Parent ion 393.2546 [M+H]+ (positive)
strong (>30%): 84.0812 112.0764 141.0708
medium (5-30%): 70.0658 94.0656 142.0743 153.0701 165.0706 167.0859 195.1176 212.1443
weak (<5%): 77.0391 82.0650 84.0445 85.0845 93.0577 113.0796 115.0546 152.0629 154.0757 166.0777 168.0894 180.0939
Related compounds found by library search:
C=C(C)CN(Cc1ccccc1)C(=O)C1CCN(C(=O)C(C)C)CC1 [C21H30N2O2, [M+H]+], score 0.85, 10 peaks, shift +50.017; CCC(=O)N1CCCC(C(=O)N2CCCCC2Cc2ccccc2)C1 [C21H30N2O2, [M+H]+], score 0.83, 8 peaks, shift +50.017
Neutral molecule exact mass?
392.2464
Best-fit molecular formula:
C25H32N2O2
Proposed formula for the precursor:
C25H33N2O2+
Compound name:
1-(4-{2-[(naphthalen-1-yl)methyl]pyrrolidine-1-carbonyl}piperidin-1-yl)butan-1-one
Give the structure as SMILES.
C(C)CC(=O)N1CCC(C(=O)N2CCCC2Cc2cccc3ccccc23)CC1
Which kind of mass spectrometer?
Bruker timsTOF Pro 2
Energy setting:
60 eV
CCS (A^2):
187.6
